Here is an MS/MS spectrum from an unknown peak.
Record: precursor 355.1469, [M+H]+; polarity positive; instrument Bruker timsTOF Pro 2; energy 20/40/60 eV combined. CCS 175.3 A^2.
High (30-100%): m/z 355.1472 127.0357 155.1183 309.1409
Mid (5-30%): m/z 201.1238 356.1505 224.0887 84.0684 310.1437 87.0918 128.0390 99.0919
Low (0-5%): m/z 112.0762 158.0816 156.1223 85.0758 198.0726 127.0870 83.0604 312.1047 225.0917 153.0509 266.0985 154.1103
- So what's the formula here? C17H20F2N2O4
- Can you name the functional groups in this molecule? carboxylic acid; amide; tertiary amine; benzene ring; piperazine; aryl fluoride
- Annotation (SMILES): c1(F)ccc(F)c(CC(=O)N2CCN(C3(C(=O)O)CCOC3)CC2)c1
